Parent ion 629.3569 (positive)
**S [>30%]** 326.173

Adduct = [2M+Na]+
Neutral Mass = 303.1834
Formula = C18H25NO3
Rdbe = 7
Instrument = Bruker timsTOF Pro 2
Collision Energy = 40 eV
Ccs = 256.8
